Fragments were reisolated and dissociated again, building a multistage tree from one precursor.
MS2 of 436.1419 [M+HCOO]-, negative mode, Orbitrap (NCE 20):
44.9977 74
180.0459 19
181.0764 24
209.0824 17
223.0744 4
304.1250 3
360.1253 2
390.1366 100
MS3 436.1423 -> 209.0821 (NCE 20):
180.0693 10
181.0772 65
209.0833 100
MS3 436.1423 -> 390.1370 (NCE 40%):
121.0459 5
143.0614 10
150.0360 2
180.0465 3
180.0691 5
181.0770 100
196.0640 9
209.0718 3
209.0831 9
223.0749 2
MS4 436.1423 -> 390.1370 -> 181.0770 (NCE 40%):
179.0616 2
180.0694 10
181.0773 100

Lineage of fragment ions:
C22H19FN5O4- -(CH2O2)-> C21H17FN5O2-
1. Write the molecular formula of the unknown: C21H18FN5O2
2. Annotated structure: Cc1c(C(=O)NC(CO)c2ccc(F)cc2)nnn1-c1cccc2cnccc12
